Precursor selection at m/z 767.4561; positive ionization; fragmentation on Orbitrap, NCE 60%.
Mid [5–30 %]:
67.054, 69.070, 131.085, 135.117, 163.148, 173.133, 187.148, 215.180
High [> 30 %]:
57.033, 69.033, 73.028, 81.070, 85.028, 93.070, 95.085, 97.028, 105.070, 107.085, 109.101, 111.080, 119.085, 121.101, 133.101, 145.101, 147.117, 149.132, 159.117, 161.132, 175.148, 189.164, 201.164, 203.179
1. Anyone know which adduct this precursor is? [M+H]+
2. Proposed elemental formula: C41H66O13
3. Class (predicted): Prenol lipids / Triterpenoids
4. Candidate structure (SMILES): CC1(C)CCC2(C(=O)O)CCC3(C)C(=CCC4C5(C)CCC(OC6OCC(O)C(O)C6OC6OC(CO)C(O)C(O)C6O)C(C)(CO)C5CCC43C)C2C1
5. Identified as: Cauloside C
